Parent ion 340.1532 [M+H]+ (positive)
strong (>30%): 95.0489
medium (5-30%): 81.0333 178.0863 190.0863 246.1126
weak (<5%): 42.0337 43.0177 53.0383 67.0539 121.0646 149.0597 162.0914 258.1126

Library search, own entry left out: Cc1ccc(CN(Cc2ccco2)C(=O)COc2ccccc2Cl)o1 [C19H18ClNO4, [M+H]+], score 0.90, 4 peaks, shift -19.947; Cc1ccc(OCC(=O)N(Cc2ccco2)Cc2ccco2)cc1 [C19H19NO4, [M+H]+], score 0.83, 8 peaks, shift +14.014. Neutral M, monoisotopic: 339.1471. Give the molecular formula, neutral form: C20H21NO4. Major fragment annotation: 246.1126 C14H16NO3+, 190.0863 C11H12NO2+, 178.0863 C10H12NO2+, 95.0489 C6H7O+, 81.0333 C5H5O+. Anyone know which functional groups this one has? amide; benzene ring; furan. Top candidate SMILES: Cc1cccc(OCC(=O)N(Cc2ccco2)Cc2ccc(C)o2)c1. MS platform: Orbitrap ID-X. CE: merged NCE 15/20/60.
